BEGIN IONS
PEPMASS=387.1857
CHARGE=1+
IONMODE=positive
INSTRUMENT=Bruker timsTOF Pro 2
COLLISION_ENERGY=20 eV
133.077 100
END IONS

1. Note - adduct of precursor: [M+H]+
2. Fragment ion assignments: 133.077 C8H9N2+
3. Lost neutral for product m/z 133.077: C12H18N2O2S
4. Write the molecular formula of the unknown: C20H26N4O2S
5. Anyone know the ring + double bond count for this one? 10
6. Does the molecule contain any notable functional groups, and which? secondary amine; nitrile; sulfonamide; benzene ring; piperidine
7. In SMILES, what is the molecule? Cc1ccc(S(=O)(=O)N2CCC(NCc3cc(C#N)n(C)c3C)CC2)cc1
